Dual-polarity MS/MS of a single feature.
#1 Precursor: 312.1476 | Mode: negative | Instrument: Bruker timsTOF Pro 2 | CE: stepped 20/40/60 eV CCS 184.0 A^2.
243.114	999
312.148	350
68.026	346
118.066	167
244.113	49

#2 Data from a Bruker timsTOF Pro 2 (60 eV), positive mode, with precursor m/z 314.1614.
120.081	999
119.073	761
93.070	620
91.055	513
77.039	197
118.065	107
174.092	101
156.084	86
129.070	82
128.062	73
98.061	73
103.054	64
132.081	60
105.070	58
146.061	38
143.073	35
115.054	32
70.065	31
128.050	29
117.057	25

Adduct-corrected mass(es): 313.1549 from 312.1476 as [M-H]-; 313.1541 from 314.1614 as [M+H]+.
FORMULA: C16H19N5O2
FRAGMENTS: from the [M-H]- precursor, 243.114 C14H15N2O2-, 118.066 C8H8N-, 68.026 C2H2N3-
SMILES: O=C1CCC(C(=O)NCc2ccc(Cn3cncn3)cc2)CN1
